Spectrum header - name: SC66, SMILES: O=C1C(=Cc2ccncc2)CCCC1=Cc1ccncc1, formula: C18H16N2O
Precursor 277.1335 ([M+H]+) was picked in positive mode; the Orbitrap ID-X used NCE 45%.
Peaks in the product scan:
- dominant, > 30 %: 277.1338 249.1388 247.1230 93.0572
- intermediate, 5–30 %: 234.1154 232.1121 221.1076 185.0837 184.0759 170.0965 157.0886 156.0807 130.0651 106.0649 80.0493 79.0415
